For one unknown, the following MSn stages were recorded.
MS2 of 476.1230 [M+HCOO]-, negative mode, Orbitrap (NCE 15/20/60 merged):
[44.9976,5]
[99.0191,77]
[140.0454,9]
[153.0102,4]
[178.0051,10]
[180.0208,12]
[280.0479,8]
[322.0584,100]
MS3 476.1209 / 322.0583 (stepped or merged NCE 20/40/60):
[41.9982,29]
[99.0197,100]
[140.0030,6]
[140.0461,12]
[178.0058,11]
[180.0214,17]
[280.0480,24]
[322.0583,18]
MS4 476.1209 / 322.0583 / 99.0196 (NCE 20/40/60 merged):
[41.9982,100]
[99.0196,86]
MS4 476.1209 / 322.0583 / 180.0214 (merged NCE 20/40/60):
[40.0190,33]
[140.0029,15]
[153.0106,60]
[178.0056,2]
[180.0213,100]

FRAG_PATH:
C22H23ClN3O7-, minus C8H10O3 gives C14H13ClN3O4-, minus C11H10ClNO2 gives C3H3N2O2-
C22H23ClN3O7-, minus C8H10O3 gives C14H13ClN3O4-, minus C5H6N2O3 gives C9H7ClNO-
Composition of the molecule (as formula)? C21H22ClN3O5. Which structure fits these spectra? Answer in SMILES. O=C(CNC(=O)OCc1ccccc1)NCCN1Cc2cc(Cl)ccc2OCC1=O.
